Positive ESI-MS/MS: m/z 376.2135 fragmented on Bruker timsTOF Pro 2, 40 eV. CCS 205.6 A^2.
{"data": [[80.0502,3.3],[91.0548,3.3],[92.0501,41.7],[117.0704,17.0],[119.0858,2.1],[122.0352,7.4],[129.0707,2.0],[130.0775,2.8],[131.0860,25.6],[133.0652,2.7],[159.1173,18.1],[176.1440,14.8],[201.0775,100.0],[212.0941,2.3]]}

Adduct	[M+H]+
Formula	C22H25N5O
Smiles	CCc1ccc(C2CCN(C(=O)Nc3ccn(Cc4ccncc4)n3)C2)cc1
